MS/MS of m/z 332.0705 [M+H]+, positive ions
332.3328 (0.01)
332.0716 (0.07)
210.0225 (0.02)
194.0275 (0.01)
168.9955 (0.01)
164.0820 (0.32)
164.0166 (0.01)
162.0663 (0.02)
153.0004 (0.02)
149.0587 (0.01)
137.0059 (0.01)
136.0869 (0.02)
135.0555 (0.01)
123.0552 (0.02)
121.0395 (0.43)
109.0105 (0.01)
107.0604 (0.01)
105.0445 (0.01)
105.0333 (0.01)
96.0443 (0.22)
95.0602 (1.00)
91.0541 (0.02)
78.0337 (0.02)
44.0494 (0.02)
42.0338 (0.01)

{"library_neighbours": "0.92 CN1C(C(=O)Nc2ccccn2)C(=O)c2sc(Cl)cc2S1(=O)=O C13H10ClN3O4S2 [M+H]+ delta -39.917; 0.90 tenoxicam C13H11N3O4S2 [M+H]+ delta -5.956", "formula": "C15H13N3O4S", "fragments": "164.0820 C8H10N3O+; 121.0395 C6H5N2O+; 95.0602 C5H7N2+", "class": "Organoheterocyclic compounds > Benzothiazines", "groups": "amide, sulfonamide, benzene ring, pyridine", "name": "piroxicam", "smiles": "CN1C(C(=O)Nc2ccccn2)=C(O)c2ccccc2S1(=O)=O", "instrument": "Orbitrap ID-X", "collision_energy": "merged NCE 20/30/60"}
